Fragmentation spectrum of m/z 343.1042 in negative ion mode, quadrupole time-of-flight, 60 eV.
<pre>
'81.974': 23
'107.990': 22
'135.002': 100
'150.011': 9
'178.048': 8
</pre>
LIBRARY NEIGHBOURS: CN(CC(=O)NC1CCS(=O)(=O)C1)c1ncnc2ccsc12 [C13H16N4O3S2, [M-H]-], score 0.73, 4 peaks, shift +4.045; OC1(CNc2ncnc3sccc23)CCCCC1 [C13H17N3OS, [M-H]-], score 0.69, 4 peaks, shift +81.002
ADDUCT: [M-H]-
CANDIDATE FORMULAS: C17H17FN4OS (+2.2 ppm), C15H22FN2O2PS (-2.6 ppm), C13H26Cl2N2O2S (+6.6 ppm), C11H16N6O7 (+10.0 ppm); 80 CHNOPSFCl formulas within 10 ppm
FORMULA: C17H17FN4OS
FRAGMENTS: 135.002 C6H3N2S-
GROUPS: amide, benzene ring, thiophene, pyrimidine, aryl fluoride
SMILES: CCN(CC(=O)NCc1ccc(F)cc1)c1ncnc2ccsc12
